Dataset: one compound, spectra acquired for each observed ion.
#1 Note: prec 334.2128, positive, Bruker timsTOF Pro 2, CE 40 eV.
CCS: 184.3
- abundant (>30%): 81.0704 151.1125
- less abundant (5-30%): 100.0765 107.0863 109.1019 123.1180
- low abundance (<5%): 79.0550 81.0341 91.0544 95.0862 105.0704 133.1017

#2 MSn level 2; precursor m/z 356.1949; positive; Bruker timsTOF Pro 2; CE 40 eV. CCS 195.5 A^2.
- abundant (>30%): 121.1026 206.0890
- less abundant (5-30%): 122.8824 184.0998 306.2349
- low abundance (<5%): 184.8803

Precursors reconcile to 333.2055 from 334.2128 as [M+H]+; 333.2057 from 356.1949 as [M+Na]+.
Formula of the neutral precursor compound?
C18H27N3O3
Major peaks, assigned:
from the [M+Na]+ precursor, 206.0890 C8H13N3NaO2+, 121.1026 C9H13+
Enter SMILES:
o1nc(C)nc1C1C(C)OCCN1C(=O)C=C1CCC(C)(C)CC1
